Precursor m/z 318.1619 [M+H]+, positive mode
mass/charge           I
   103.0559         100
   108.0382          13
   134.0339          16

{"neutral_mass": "317.1540", "candidate_formulas": "C19H24ClNO (-0.1 ppm), C18H24NO2P (+0.5 ppm), C17H20FN3O2 (+2.1 ppm); 29 CHNOPSFCl formulas within 10 ppm", "formula": "C17H20FN3O2", "precursor_ion": "C17H21FN3O2+", "fragments": "134.0339 C6H4N3O+, 108.0382 C7H5F+", "smiles": "COc1ccc(C(=O)NC(c2ccc(F)cc2)C(C)(C)C)nn1", "instrument": "Bruker timsTOF Pro 2", "collision_energy": "60 eV", "ccs": "248.7"}
